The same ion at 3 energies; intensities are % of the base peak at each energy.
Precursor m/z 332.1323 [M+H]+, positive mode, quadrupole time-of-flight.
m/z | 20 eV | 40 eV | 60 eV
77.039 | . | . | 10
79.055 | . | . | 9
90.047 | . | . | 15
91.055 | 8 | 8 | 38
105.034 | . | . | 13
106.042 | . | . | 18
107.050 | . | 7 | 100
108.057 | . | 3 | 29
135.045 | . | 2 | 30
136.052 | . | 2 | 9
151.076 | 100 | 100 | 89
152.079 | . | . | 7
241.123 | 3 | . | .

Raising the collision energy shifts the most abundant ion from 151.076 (C9H11O2+) to 107.050 (C7H7O+).
State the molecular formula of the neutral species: C18H21NO3S. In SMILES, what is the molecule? COc1ccc(CNC(=O)CSCc2ccccc2)cc1OC. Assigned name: 2-(benzylsulfanyl)-N-[(3,4-dimethoxyphenyl)methyl]acetamide.
